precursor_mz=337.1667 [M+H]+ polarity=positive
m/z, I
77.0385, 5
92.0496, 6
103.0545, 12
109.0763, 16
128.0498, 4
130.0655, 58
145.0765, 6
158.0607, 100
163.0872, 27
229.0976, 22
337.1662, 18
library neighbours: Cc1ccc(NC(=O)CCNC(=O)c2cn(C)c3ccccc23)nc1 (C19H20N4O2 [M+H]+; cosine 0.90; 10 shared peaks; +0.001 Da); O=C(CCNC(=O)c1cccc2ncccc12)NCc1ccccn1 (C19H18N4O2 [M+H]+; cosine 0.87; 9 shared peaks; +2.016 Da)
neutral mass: 336.1586
formula: C19H20N4O2
smiles: Cc1cccc(NC(=O)CCNC(=O)c2cccc3c2ccn3C)n1
instrument: Bruker timsTOF Pro 2
collision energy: 20/40/60 eV combined
ccs: 184.3
